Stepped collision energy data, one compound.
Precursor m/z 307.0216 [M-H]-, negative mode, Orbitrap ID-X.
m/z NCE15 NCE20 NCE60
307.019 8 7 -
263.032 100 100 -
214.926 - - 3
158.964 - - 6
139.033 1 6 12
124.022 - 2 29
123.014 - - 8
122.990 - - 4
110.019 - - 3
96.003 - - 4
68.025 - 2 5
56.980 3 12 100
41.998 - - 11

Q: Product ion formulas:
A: 263.032 C12H11N2OS2-, 139.033 C6H7N2S-, 124.022 C6H6NS-, 41.998 CNO-
Q: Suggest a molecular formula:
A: C13H12N2O3S2
Q: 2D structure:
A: c1cc(C(C)=NNC(=O)Cc2cccs2)sc1C(=O)O
Q: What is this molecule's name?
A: 5-[N-(2-thienylacetyl)ethanehydrazonoyl]-2-thiophenecarboxylic acid
